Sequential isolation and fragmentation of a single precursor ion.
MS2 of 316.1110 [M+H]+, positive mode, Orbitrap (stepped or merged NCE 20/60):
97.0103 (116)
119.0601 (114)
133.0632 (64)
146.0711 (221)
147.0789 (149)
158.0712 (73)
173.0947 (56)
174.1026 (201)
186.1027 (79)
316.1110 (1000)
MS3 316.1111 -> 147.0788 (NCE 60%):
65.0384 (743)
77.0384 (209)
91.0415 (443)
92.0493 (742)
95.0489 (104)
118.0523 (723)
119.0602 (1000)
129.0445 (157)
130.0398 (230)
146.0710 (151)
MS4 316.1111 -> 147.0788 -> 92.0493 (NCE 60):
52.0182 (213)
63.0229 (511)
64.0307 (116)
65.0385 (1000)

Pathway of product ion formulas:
C16H18N3O2S+ -(C8H9O2S)-> C8H9N3+
FORMULA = C16H17N3O2S
SMILES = O=C(Cn1c(NCCCO)nc2ccccc21)c1cccs1
